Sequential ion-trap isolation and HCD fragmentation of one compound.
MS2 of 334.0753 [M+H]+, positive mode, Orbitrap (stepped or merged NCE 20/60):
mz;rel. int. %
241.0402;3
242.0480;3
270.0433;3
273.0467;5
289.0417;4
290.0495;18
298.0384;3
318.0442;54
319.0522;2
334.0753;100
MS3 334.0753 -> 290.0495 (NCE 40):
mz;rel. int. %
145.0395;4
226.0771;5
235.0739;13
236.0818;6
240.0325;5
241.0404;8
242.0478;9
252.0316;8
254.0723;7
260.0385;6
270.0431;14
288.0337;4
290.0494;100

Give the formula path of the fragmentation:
C16H14ClFN3O2+ -(C2H4O)-> C14H10ClFN3O+
{"formula": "C16H13ClFN3O2", "smiles": "COc1cc2ncnc(Nc3ccc(Cl)cc3F)c2cc1OC"}
